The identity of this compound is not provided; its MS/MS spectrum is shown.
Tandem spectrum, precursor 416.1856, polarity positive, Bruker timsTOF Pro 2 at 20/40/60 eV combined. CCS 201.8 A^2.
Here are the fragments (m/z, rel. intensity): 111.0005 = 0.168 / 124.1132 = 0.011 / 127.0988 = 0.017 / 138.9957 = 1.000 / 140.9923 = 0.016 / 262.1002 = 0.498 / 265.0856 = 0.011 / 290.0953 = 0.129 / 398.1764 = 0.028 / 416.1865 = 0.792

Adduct [M+H]+ -> M = 416.1856 - 1.0073 = 415.1783 Da
Of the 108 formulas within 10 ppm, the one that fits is C21H26ClN5O2 (+2.0 ppm, RDBE 11).
MS2 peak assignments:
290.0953 C16H17ClNO2+, loss of C5H10N4
262.1002 C15H17ClNO+, loss of C6H10N4O
138.9957 C7H4ClO+, loss of C14H23N5O
111.0005 C6H4Cl+, loss of C15H23N5O2
Product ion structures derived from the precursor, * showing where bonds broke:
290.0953 *C(=O)C1CC2CCCCC2N1C(=O)c1cccc(Cl)c1
262.1002 *C1CC2CCCCC2N1C(=O)c1cccc(Cl)c1
138.9957 *C(=O)c1cccc(Cl)c1
111.0005 *c1cccc(Cl)c1
Structure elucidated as CCn1cnnc1CNC(=O)C1CC2CCCCC2N1C(=O)c1cccc(Cl)c1; its formula is C21H26ClN5O2.
